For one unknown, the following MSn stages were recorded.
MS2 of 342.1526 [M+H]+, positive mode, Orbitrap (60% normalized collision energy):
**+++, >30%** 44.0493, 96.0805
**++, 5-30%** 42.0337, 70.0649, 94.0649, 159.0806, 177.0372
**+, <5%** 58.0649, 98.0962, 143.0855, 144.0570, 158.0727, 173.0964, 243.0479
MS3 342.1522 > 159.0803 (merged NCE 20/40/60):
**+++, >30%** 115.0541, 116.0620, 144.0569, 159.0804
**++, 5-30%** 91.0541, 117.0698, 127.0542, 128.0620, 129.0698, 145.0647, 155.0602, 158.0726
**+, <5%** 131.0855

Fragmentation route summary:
C20H24NO2S+ -(C9H13NOS)-> C11H11O+
Q: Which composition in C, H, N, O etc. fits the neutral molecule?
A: C20H23NO2S
Q: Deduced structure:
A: C1(C2Oc3ccccc3Sc3ccc(OC)cc32)CCN(C)CC1
Q: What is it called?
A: methyl 11-(1-methyl-4-piperidinyl)-11H-dibenzo[b,e][1,4]oxathiepin-2-yl ether
